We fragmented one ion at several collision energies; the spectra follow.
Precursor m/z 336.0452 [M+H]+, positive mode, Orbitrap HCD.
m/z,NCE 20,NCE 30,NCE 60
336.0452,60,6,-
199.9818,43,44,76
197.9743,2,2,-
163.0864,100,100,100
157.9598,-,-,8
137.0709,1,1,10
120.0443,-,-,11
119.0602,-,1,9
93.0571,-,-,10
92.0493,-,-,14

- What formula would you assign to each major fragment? 199.9818 C6H7BrN3+; 163.0864 C9H11N2O+; 120.0443 C7H6NO+
- Identify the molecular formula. C13H14BrN5O
- Enter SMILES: O=c1cc(C2CC2)ncn1CCNc1ncc(Br)cn1
